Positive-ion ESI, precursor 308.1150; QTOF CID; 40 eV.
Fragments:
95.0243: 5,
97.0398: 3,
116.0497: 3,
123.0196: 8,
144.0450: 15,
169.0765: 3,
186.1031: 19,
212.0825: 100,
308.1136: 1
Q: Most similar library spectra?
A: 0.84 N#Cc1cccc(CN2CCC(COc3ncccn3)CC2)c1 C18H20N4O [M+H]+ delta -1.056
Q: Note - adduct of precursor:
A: [M+H]+
Q: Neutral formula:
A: C16H13N5O2
Q: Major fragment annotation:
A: 212.0825 C12H10N3O+, 186.1031 C11H12N3+, 123.0196 C5H3N2O2+, 97.0398 C4H5N2O+, 95.0243 C4H3N2O+
Q: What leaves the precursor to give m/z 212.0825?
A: C4H4N2O
Q: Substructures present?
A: amide; benzene ring; pyrimidine
Q: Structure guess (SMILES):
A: Cc1nccc(-c2cccc(NC(=O)c3ccc(=O)[nH]n3)c2)n1
